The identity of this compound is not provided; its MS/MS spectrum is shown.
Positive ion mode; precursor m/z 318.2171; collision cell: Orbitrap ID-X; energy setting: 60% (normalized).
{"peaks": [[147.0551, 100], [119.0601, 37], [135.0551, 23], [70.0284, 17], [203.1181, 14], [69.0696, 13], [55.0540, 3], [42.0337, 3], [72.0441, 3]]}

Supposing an [M+H]+ ion, M works out to 318.2171 - 1.0073 = 317.2098 Da.
Mass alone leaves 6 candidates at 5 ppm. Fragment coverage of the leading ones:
C13H28ClN7 +1.1 ppm, 15%
C18H27N3O2 -1.6 ppm, 100%
C11H24FN9O +3.3 ppm, 18%
Formula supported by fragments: C18H27N3O2, -1.6 ppm, RDBE 7.
Major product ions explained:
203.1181 C12H15N2O+, loss of C6H13NO
147.0551 C8H7N2O+, loss of C10H21NO
135.0551 C7H7N2O+, loss of C11H21NO
119.0601 C7H7N2+, loss of C11H21NO2
70.0284 C3H4NO+, loss of C15H24N2O
The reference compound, CC1COCCN(C(=O)Nc2ccccc2N2CCCCC2)C1, has the formula C18H27N3O2.
Exact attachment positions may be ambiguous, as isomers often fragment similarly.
